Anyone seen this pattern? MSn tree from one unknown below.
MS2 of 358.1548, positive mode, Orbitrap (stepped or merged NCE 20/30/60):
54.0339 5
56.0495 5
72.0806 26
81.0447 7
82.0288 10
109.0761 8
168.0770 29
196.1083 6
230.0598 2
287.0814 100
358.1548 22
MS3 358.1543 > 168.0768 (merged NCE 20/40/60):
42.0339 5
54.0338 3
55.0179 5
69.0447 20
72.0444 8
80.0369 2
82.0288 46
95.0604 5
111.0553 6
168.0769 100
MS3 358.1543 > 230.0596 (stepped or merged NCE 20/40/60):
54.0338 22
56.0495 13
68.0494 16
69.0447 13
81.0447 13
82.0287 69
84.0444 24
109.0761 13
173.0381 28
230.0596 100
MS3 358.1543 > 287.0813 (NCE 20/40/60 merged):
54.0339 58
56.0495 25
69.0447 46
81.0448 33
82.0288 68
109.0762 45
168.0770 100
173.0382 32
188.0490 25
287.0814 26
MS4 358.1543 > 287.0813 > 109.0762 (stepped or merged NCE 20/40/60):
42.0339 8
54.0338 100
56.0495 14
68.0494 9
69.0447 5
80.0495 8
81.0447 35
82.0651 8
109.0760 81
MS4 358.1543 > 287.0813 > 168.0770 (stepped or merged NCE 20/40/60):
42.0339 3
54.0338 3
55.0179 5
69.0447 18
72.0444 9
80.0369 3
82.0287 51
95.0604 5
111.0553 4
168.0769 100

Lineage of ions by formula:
C14H24N5O4S+ -(C7H14N2O2S)-> C7H10N3O2+
C14H24N5O4S+ -(C4H9N)-> C10H15N4O4S+ -(C3H5NO2S)-> C7H10N3O2+
Question: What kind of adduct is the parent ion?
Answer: [M+H]+
Question: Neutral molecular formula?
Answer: C14H23N5O4S
Question: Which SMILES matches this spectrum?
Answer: Cn1c(N2CCC(NS(=O)(=O)N3CCCC3)C2)cc(=O)n(C)c1=O
